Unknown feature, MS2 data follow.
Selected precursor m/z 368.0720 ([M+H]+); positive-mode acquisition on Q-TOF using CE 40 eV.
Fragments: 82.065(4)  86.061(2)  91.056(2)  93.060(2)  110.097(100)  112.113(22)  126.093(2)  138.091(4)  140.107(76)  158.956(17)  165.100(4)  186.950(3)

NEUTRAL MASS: 367.0644
FRAGMENTS: 158.956 C4H4BrN2+; 140.107 C8H14NO+; 138.091 C8H12NO+; 112.113 C7H14N+; 110.097 C7H12N+; 82.065 C5H8N+
FORMULA: C14H18BrN5O2
RDBE: 8
SMILES: Brc1cnn(Cc2nc(C3CN4CCCCC4CO3)no2)c1
NAME: 5-[(4-bromo-1H-pyrazol-1-yl)methyl]-3-[(3R)-octahydropyrido[2,1-c][1,4]oxazin-3-yl]-1,2,4-oxadiazole
